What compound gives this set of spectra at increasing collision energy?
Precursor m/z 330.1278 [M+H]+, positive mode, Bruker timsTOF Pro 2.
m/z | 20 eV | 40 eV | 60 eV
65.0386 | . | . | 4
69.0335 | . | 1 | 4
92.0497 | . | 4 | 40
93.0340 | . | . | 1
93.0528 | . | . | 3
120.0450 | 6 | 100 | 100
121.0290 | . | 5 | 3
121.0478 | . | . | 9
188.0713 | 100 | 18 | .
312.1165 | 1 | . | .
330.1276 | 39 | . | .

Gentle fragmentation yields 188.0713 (C11H10NO2+) as the main ion, while stronger fragmentation makes 120.0450 (C7H6NO+) the main ion.
Formula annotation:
C17H19N3O2S
Canonical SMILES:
CC(C)c1cnc(NC(=O)c2ccc(NC(=O)C3CC3)cc2)s1
Compound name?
4-cyclopropaneamido-N-[5-(propan-2-yl)-1,3-thiazol-2-yl]benzamide
